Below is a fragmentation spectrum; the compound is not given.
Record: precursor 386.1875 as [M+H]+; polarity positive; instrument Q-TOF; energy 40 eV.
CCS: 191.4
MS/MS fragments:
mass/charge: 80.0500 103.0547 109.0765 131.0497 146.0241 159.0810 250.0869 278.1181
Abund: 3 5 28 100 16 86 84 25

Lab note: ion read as [M+H]+, so M = 386.1875 - 1.0073 = 385.1802 Da.
Filtering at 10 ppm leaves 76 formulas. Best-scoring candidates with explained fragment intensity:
C21H24FN3O3 +0.1 ppm, 100%
C16H25ClFN7O +2.4 ppm, 100%
C15H25FN7O2P +2.8 ppm, 100%
C24H23N3O2 +3.1 ppm, 100%
C14H21F2N9O2 +4.1 ppm, 100%
Rather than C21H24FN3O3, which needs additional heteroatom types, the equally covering C24H23N3O2 is selected (+3.1 ppm, RDBE 15).
So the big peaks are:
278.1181 C18H16NO2+, loss of C6H8N2
250.0869 C16H12NO2+, loss of C8H12N2
159.0810 C11H11O+, loss of C13H13N3O
131.0497 C9H7O+, loss of C15H17N3O
109.0765 C6H9N2+, loss of C18H15NO2
Pieces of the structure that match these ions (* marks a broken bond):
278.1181 *C(=O)c1ccccc1NC(=O)c1ccc(C2CCC2)cc1
159.0810 *C(=O)c1ccc(C2CCC2)cc1
109.0765 *NCc1cccnc1
Identification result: 4-cyclobutyl-N-(2-{[(pyridin-3-yl)methyl]carbamoyl}phenyl)benzamide (C24H23N3O2) with SMILES c1(C2CCC2)ccc(C(=O)Nc2ccccc2C(=O)NCc2cccnc2)cc1.
